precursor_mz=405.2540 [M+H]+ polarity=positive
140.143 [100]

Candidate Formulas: C20H37ClF4O (-0.5 ppm), C26H32N2O2 (+0.9 ppm), C14H35F2N6O3P (-2.2 ppm), C25H37ClO2 (-3.7 ppm); 24 CHNOPSFCl formulas within 5 ppm
Formula: C26H32N2O2
Precursor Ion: C26H33N2O2+
Fragments: 140.143 C9H18N+
Groups: amide, lactam, benzene ring
Smiles: CC(C)CN1C(=O)c2ccccc2C(C(=O)NCCc2ccccc2)C12CCCC2
Name: EiM08-30860
Instrument: Orbitrap ID-X
Collision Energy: NCE 20%
